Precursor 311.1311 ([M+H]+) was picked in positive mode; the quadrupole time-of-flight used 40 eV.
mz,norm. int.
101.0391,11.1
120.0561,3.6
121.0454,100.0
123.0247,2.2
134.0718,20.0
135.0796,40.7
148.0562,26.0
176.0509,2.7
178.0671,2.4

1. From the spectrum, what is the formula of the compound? C17H15FN4O
2. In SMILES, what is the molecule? Fc1cccc(-c2nc(CN3CCc4cncnc4C3)co2)c1
